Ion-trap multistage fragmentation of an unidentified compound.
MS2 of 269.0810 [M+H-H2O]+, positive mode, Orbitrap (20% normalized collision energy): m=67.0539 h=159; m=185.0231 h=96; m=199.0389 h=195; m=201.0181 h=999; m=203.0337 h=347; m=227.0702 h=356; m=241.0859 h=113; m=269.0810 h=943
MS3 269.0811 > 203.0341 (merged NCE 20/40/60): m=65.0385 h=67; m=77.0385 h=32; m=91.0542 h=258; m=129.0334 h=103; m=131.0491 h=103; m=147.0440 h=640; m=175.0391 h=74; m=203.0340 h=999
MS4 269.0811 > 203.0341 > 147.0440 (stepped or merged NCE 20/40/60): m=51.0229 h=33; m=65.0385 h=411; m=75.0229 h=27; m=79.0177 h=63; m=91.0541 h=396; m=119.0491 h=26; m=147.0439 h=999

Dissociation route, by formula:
C16H13O4+ -(C5H6)-> C11H7O4+ -(C2O2)-> C9H7O2+
From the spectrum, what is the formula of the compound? C16H14O5
Report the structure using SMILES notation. CC1(C)OC1COc1c2occc2cc2ccc(=O)oc12
Name: Heraclenin
